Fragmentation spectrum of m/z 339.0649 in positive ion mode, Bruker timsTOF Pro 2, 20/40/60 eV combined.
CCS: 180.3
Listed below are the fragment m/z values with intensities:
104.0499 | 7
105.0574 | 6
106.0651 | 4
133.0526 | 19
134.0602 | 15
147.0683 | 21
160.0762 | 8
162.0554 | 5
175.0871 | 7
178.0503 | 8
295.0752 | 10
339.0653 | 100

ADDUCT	[M+H]+
FORMULA	C14H14N2O6S
SMILES	Cc1ccc2oc(C(=O)N3CCS(=O)(=O)CC3C(=O)O)cc2n1
